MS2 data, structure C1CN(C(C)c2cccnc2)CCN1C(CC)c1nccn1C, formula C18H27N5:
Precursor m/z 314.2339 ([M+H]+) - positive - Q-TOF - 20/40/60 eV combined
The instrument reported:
# major, over 30%
106.066 [C7H8N+],123.092 [C7H11N2+],232.181 [C14H22N3+]
# moderate, 5 to 30%
83.060 [C4H7N2+],98.097 [C6H12N+],108.081 [C7H10N+],127.123 [C7H15N2+],314.234 [C18H28N5+]
# minor, up to 5%
78.033 [C5H4N+],79.054 [C6H7+],80.050 [C5H6N+],84.081 [C5H10N+],95.060 [C5H7N2+],97.076 [C5H9N2+],125.107 [C7H13N2+],126.115 [C7H14N2+]
